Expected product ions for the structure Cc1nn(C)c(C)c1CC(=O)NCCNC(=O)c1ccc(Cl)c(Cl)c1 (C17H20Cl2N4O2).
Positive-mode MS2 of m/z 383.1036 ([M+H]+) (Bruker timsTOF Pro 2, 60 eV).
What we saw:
123.0921 100 C7H11N2+
144.9611 6 C6H3Cl2+
172.9563 10 C7H3Cl2O+
